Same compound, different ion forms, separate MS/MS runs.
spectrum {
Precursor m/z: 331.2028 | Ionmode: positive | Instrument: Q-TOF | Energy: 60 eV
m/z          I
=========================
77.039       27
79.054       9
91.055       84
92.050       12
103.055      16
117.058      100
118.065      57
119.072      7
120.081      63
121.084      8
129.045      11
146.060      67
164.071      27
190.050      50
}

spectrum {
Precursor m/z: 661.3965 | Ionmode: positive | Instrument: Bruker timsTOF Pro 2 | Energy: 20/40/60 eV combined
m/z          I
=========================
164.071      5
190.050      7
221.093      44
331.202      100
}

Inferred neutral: 330.1955 from 331.2028 as [M+H]+, 330.1946 from 661.3965 as [2M+H]+
Q: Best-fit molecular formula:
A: C19H26N2O3
Q: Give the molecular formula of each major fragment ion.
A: from the [2M+H]+ precursor, 331.202 C19H27N2O3+; 221.093 C11H13N2O3+; 190.050 C10H8NO3+; 164.071 C9H10NO2+
Q: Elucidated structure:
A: CN(C(=O)c1ccc(N2CCOC2=O)cc1)C1CCCCCCC1
